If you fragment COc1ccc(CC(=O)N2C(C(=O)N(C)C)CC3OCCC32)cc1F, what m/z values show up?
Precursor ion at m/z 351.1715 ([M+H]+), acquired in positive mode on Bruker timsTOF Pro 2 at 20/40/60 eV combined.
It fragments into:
77.039[3]
94.066[35]
112.076[100] C6H10NO+
139.056[33] C8H8FO+
185.129[5] C9H17N2O2+
278.120[52] C15H17FNO3+
306.114[3] C16H17FNO4+
351.172[6] C18H24FN2O4+
